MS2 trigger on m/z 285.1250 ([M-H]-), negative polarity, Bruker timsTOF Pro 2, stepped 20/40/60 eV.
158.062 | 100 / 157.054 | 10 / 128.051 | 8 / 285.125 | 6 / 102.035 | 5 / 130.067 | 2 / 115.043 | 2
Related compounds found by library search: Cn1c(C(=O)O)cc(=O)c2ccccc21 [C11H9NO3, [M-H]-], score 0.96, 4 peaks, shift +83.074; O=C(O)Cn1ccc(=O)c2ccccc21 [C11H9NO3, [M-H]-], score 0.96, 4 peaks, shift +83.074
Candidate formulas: C10H24Cl2N4O (-1.5 ppm), C16H18N2O3 (+1.9 ppm), C13H19FN2O4 (-2.1 ppm), C15H23ClO3 (-4.5 ppm), C10H20F2N2O5 (-6.1 ppm); 31 CHNOPSFCl formulas within 10 ppm
From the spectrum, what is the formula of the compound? C16H18N2O3
Write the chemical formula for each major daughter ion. 158.062 C10H8NO-; 157.054 C10H7NO-; 128.051 C9H6N-
Rings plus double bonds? 9
Structural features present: amide, benzene ring, pyridine
Identified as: 1-methyl-4-oxo-N-[(oxolan-2-yl)methyl]-1,4-dihydroquinoline-2-carboxamide
Tentative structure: Cn1c(C(=O)NCC2CCCO2)cc(=O)c2ccccc21
